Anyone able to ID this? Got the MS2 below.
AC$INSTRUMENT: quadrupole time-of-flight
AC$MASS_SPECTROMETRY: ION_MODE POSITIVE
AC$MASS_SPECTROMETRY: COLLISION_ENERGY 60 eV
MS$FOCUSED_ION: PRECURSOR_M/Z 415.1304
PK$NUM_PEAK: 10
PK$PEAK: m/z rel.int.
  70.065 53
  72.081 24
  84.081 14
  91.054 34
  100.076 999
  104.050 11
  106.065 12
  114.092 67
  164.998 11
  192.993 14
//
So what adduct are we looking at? [M+H]+. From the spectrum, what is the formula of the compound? C19H21F3N2O3S. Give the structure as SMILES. O=S(=O)(c1ccc(C(F)(F)F)cc1)N(CCN1CCOCC1)c1ccccc1.
